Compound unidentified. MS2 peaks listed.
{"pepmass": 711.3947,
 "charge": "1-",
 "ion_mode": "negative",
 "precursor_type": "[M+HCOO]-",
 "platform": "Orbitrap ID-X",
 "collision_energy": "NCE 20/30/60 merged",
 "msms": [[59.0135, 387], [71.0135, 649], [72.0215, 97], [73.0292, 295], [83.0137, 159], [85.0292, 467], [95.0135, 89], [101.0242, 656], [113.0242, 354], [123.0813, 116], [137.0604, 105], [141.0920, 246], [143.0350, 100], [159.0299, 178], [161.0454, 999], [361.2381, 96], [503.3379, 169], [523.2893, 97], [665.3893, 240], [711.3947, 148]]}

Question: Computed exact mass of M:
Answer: 666.3979
Question: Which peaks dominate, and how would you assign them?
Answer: 161.0454 C6H9O5-; 141.0920 C8H13O2-; 113.0242 C5H5O3-; 101.0242 C4H5O3-; 85.0292 C4H5O2-; 73.0292 C3H5O2-; 71.0135 C3H3O2-; 59.0135 C2H3O2-
Question: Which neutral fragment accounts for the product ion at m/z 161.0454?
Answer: C31H50O8
Question: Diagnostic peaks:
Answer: 113.0242 = hexuronic-acid or hexose ring fragment, 59.0135 = acetate or sugar cross-ring ion
Question: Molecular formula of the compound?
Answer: C36H58O11
Question: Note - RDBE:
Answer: 8
Question: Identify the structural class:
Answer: Steroids and steroid derivatives / Steroidal glycosides
Question: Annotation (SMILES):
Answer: CC(C)=CCC(O)C(C)(O)C1C(O)CC2(C)C3CC=C4C(CC(O)C(OC5OC(CO)C(O)C(O)C5O)C4(C)C)C3(C)C(=O)CC12C
